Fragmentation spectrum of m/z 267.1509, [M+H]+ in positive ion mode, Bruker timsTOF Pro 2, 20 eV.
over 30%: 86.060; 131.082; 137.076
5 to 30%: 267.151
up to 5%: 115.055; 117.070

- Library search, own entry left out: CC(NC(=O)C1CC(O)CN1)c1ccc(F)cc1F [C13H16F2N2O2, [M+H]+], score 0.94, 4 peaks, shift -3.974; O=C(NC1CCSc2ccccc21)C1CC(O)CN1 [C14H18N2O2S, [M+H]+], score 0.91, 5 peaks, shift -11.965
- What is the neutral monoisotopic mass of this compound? 266.1431
- Which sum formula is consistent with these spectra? C14H19FN2O2
- Peak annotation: 137.076 C9H10F+, 131.082 C5H11N2O2+, 86.060 C4H8NO+
- Rings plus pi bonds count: 6
- SMILES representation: Cc1ccc(C(C)NC(=O)C2CC(O)CN2)cc1F
